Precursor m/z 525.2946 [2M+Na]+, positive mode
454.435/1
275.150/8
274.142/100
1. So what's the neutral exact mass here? 251.1521
2. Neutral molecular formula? C14H21NO3
3. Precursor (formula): C28H42N2NaO6+
4. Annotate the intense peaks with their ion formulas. 274.142 C14H21NNaO3+
5. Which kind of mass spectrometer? Bruker timsTOF Pro 2
6. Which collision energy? 20 eV
7. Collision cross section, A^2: 226.0
